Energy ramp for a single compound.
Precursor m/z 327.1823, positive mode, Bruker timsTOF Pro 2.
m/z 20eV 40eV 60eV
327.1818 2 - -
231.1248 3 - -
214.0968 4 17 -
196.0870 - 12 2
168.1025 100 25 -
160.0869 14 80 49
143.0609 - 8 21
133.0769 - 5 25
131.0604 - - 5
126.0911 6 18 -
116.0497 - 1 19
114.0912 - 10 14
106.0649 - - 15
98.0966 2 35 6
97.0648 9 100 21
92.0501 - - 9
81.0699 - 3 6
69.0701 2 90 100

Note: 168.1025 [C9H14NO2+] is the top peak at low CE, replaced by 69.0701 [C5H9+] once the energy is high.
1. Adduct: [M+H]+
2. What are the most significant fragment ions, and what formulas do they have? 214.0968 C12H12N3O+; 196.0870 C12H10N3+; 168.1025 C9H14NO2+; 160.0869 C9H10N3+; 143.0609 C9H7N2+; 133.0769 C8H9N2+; 126.0911 C7H12NO+; 116.0497 C8H6N+
3. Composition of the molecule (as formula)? C18H22N4O2
4. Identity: 3-(cyclopentylformamido)-N-[3-(1H-pyrazol-5-yl)phenyl]propanamide
5. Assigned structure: O=C(CCNC(=O)C1CCCC1)Nc1cccc(-c2ccn[nH]2)c1
